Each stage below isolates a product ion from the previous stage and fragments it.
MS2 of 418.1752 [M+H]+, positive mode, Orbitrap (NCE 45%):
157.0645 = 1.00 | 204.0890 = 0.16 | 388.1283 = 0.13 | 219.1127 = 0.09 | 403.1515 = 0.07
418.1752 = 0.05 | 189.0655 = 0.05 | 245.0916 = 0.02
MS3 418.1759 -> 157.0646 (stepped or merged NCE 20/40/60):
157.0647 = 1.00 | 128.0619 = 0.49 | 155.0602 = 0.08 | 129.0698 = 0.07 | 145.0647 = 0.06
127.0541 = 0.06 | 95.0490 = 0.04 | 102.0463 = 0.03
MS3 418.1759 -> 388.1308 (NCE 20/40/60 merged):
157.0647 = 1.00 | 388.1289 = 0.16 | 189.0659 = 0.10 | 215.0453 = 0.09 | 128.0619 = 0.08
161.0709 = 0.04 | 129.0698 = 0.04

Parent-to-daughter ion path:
C24H24N3O4+ -(C13H15N3O3)-> C11H9O+
C24H24N3O4+ -(C2H6)-> C22H18N3O4+
Neutral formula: C24H23N3O4. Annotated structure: c1c(OC)ccc(OC)c1-c1cc(C(=O)NCc2ccc(-c3ccoc3)cc2)n(C)n1.
